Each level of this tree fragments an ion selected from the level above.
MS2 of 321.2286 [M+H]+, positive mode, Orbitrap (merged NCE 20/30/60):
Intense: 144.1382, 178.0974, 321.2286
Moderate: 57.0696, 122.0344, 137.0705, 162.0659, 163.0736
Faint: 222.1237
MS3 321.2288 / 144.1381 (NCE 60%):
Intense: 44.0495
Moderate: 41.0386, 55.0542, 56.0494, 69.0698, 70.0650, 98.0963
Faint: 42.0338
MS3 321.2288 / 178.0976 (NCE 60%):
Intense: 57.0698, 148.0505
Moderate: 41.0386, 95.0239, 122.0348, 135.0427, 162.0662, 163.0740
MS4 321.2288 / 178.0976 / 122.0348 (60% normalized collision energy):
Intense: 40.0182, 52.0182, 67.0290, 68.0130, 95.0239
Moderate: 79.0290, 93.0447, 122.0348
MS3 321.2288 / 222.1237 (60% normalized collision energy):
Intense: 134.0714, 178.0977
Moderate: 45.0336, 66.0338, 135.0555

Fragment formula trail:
C17H29N4O2+, minus C9H11N3O gives C8H18NO+
C17H29N4O2+, minus C8H17NO gives C9H12N3O+, minus C4H8 gives C5H4N3O+
{"formula": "C17H28N4O2", "smiles": "CCOCC1CCCN(C(=O)Nc2cnc(C(C)(C)C)nc2)C1"}
